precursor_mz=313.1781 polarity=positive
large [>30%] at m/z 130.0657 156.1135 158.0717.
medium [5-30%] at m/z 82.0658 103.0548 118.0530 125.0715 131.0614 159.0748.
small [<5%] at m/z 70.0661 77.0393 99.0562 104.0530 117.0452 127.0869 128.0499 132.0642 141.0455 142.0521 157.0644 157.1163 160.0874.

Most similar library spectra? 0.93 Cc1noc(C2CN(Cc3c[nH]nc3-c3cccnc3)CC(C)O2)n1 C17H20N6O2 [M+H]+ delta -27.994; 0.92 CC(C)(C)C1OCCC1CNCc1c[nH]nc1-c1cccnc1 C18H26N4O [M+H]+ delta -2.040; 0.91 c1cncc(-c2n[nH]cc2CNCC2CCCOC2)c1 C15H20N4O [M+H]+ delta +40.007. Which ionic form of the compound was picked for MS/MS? [M+H]+. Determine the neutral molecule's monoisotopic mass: 312.1699. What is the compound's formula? C16H20N6O. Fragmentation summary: 158.0717 C9H8N3+; 156.1135 C7H14N3O+; 118.0530 C7H6N2+. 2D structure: CN1C(=O)NC2CN(Cc3c[nH]nc3-c3cccnc3)CCC21. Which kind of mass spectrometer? Bruker timsTOF Pro 2. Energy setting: 40 eV. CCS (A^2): 167.2.
